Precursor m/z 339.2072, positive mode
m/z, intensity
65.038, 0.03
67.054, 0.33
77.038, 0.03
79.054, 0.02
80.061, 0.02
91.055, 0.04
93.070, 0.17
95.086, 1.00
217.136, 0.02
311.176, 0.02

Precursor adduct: [M+H]+
Anyone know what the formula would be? C21H26N2O2
Identify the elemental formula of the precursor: C21H27N2O2+
Which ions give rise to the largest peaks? 95.086 C7H11+; 93.070 C7H9+; 91.055 C7H7+; 77.038 C6H5+; 67.054 C5H7+; 65.038 C5H5+
Resolved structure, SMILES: C=CCC1(C(=O)N2CCC(c3nc4cccc(C)c4o3)CC2)CCC1
Instrument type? Bruker timsTOF Pro 2
Which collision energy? 40 eV
Collision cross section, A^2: 181.3
